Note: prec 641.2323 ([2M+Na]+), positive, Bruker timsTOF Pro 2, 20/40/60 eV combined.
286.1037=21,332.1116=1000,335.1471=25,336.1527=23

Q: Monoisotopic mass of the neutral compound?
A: 309.1212
Q: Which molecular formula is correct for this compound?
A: C15H19NO6
Q: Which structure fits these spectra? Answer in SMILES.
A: COc1ccc2c(c1)CC(C(=O)NCC(C)(O)C(=O)O)CO2
